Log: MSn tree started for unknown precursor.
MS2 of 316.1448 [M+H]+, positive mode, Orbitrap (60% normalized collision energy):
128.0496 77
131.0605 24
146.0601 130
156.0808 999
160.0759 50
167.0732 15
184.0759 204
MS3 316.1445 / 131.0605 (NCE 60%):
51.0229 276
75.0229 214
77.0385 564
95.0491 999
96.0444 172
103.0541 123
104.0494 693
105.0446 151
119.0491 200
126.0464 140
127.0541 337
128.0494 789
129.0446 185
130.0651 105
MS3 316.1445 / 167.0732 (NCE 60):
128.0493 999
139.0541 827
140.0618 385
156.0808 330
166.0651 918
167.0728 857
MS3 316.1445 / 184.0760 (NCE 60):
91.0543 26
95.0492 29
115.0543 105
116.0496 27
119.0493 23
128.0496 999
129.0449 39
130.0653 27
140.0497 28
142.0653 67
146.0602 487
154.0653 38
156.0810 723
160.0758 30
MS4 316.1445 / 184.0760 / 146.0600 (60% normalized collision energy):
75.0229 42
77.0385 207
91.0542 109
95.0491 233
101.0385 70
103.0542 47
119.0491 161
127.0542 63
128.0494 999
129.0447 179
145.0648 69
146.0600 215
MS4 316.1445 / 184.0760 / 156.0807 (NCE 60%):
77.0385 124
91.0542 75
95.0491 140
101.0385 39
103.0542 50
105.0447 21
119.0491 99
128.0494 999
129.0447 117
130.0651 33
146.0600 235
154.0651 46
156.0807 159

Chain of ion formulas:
C20H18N3O+, minus C12H11NO gives C8H7N2+
C20H18N3O+, minus C8H9N2O gives C12H9N+
C20H18N3O+, minus C8H8N2 gives C12H10NO+, minus C3H2 gives C9H8NO+
C20H18N3O+, minus C8H8N2 gives C12H10NO+, minus CO gives C11H10N+
FORMULA	C20H17N3O
NAME	N-(1H-indol-7-yl)-3-(quinolin-2-yl)propanamide
SMILES	c1(CCC(=O)Nc2cccc3cc[nH]c23)ccc2ccccc2n1
